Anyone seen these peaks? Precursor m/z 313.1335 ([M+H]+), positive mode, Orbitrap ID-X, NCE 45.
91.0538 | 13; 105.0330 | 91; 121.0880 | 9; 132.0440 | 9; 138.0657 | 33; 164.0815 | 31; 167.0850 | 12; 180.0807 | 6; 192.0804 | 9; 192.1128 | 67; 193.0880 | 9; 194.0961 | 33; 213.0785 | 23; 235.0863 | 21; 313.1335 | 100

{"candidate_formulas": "C21H16N2O (-0.1 ppm), C10H18F6N2O2 (-3.3 ppm), C12H25ClN2O3S (-3.9 ppm), C14H13FN8 (+4.8 ppm); 22 CHNOPSFCl formulas within 5 ppm", "formula": "C21H16N2O", "fragments": "235.0863 C15H11N2O+", "smiles": "O=c1n(-c2ccccc2)cc(-c2ccccc2)n1-c1ccccc1", "name": "1,3,4-triphenyl-1,3-dihydro-2H-imidazol-2-one"}
